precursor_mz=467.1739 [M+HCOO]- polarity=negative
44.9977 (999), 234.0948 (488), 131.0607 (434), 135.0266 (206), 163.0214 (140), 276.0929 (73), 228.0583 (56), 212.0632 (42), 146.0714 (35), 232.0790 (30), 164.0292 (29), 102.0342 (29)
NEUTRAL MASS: 422.1776
FORMULA: C23H26N4O2S
FRAGMENTS: 276.0929 C14H16N2O2S-, 234.0948 C13H16NOS-, 163.0214 C9H7OS-, 135.0266 C8H7S-, 131.0607 C8H7N2-
GROUPS: amide; benzene ring; pyrrolidine; thiophene; imidazole
SMILES: Cn1c(CNC(=O)C2CCc3sc(C(=O)N4CCCC4)cc3C2)nc2ccccc21
INSTRUMENT: Orbitrap ID-X
COLLISION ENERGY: NCE 60
